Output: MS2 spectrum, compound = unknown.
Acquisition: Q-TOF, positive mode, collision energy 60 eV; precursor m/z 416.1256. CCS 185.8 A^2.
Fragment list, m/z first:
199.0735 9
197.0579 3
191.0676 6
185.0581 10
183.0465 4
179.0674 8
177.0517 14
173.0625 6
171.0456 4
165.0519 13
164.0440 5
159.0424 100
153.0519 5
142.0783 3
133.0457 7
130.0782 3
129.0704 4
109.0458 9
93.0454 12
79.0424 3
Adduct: [M+H]+
Neutral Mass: 415.1177
Formula: C18H20F3N3O3S
Rdbe: 9
Smiles: NS(=O)(=O)c1cccnc1NCC1(c2cccc(C(F)(F)F)c2)CCOCC1
